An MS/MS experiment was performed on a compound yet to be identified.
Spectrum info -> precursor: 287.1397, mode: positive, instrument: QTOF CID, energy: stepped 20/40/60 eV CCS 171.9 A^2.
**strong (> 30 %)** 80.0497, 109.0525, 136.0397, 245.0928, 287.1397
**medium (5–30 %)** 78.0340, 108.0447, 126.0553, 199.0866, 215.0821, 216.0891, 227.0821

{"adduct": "[M+H]+", "fragments": "245.0928 C13H13N2O3+; 136.0397 C7H6NO2+; 109.0525 C6H7NO+", "formula": "C16H18N2O3", "rdbe": "9", "smiles": "CC(C)Oc1ccccc1NC(=O)c1ccn(C)c(=O)c1"}
